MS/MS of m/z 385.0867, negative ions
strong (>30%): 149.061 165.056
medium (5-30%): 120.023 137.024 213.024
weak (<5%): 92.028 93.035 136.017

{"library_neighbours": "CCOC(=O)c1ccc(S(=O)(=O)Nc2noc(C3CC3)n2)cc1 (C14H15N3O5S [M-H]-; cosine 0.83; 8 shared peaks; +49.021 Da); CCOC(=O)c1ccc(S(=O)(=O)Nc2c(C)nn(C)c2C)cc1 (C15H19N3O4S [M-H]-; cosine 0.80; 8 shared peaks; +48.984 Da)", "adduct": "[M-H]-", "neutral_mass": "386.0936", "formula": "C19H18N2O5S", "precursor_ion": "C19H17N2O5S-", "fragments": "213.024 C9H9O4S-, 149.061 C9H9O2-, 120.023 C7H4O2-, 92.028 C6H4O-", "smiles": "CCOC(=O)c1ccc(S(=O)(=O)Nc2c(C)noc2-c2ccccc2)cc1", "name": "ethyl 4-[(3-methyl-5-phenyl-1,2-oxazol-4-yl)sulfamoyl]benzoate", "instrument": "Bruker timsTOF Pro 2", "collision_energy": "40 eV", "ccs": "184.3"}
